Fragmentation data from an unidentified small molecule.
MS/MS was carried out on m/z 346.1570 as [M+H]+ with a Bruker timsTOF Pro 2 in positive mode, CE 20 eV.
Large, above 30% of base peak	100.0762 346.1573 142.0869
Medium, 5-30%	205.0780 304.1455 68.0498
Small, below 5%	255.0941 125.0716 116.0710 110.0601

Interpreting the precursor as [M+H]+ gives M = 346.1570 - 1.0073, i.e. 345.1497 Da.
Accurate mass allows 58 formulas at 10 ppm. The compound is C18H20FN3O3 (+2.5 ppm, 10 rings plus double bonds).
Reading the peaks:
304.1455 C16H19FN3O2+, loss of ketene (C2H2O)
205.0780 C11H10FN2O+, loss of C7H11NO2
142.0869 C7H12NO2+, loss of C11H9FN2O
100.0762 C5H10NO+, loss of C13H11FN2O2
68.0498 C4H6N+, loss of C14H15FN2O3
Portions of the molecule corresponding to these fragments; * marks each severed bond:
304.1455 *N1CC(OC)CC1c1nnc(C2CC2c2ccc(F)cc2)o1
205.0780 *c1nnc(C2CC2c2ccc(F)cc2)o1
142.0869 *C1CC(OC)CN1C(C)=O
100.0762 *C1CC(OC)CN1*
The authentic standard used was 1-[(2R,4S)-2-{5-[2-(4-fluorophenyl)cyclopropyl]-1,3,4-oxadiazol-2-yl}-4-methoxypyrrolidin-1-yl]ethan-1-one, C18H20FN3O3, SMILES C(C)(=O)N1CC(OC)CC1c1nnc(C2CC2c2ccc(F)cc2)o1.
Alternative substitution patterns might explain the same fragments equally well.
